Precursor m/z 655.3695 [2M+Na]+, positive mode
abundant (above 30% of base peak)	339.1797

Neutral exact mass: 316.1899
Empirical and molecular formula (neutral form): C17H24N4O2
What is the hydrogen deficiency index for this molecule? 8
Instrument: Bruker timsTOF Pro 2
Energy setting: 60 eV
Collision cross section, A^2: 254.6
